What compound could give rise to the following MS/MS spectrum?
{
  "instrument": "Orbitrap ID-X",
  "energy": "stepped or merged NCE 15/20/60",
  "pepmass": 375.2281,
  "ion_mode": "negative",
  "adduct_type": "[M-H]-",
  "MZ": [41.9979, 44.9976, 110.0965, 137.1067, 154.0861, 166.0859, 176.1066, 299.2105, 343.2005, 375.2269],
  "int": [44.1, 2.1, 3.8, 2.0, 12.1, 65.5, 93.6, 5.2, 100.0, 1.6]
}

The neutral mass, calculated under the [M-H]- assumption, is 375.2281 + 1.0073 = 376.2354 Da.
Neutral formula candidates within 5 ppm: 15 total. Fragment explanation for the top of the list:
C19H34F2N2OS -1.6 ppm, 74%
C21H32N2O4 -2.2 ppm, 99%
C14H32N8O2S -4.0 ppm, 98%
Record: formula C21H32N2O4; mass accuracy -2.2 ppm; RDBE 7; chosen by fragment support.
Peak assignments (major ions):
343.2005 C20H27N2O3-, loss of methanol (CH4O)
176.1066 C11H14NO-, loss of C10H17NO3
166.0859 C9H12NO2-, loss of C12H19NO2
154.0861 C8H12NO2-, loss of C13H19NO2
110.0965 C7H12N-, loss of C14H19NO4
41.9979 CNO-, loss of C20H31NO3; cyanate
Confirmed: COC(=O)C(CC(C)C)NC(=O)CCNC(=O)c1ccc(C(C)(C)C)cc1 (C21H32N2O4).
